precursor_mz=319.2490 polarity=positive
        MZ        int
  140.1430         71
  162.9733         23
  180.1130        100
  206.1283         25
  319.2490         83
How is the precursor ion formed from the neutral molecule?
[M+H]+
Formula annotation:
C18H30N4O
What's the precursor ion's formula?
C18H31N4O+
Structural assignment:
C1N(C(=O)Nc2cc(C(C)(C)C)nn2C)CCC(C)C12CCC2
Which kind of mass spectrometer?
Orbitrap ID-X
CE:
20% (normalized)
